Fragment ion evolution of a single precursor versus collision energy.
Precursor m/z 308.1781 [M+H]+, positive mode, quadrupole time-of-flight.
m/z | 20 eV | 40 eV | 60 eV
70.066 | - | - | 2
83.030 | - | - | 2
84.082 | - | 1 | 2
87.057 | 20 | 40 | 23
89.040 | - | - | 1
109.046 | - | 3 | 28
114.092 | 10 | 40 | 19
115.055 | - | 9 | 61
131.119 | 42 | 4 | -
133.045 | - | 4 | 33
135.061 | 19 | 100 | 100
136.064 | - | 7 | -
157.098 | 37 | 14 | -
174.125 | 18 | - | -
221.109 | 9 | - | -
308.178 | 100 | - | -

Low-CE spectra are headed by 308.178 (C16H23FN3O2+); high-CE spectra are headed by 135.061 (C9H8F+).
FRAGMENTS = 174.125 C7H16N3O2+, 157.098 C7H13N2O2+, 135.061 C9H8F+, 133.045 C9H6F+, 131.119 C6H15N2O+, 114.092 C6H12NO+, 109.046 C7H6F+, 87.057 C3H7N2O+
FORMULA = C16H22FN3O2
SMILES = O=C(NCCN1CCOCC1)NC1CCc2cc(F)ccc21
